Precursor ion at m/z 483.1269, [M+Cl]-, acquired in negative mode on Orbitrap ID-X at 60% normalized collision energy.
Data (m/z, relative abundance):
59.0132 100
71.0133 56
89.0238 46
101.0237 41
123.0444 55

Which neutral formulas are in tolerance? C19H28O12 (-1.3 ppm), C20H33Cl2F3OS (-1.4 ppm), C13H27ClF2N8O3S (-1.9 ppm), C22H21FN8S (-4.2 ppm); 126 CHNOPSFCl formulas within 5 ppm. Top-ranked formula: C19H28O12. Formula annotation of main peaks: 89.0238 C3H5O3-, 71.0133 C3H3O2-, 59.0132 C2H3O2-. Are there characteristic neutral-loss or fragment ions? 59.0132 = acetate or sugar cross-ring ion. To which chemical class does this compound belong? Organic oxygen compounds / Organooxygen compounds. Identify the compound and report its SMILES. Cc1cc(O)cc(OC2OC(COC3OC(CO)C(O)C(O)C3O)C(O)C(O)C2O)c1. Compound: Orcinol gentiobioside. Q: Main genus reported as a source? Curculigo.
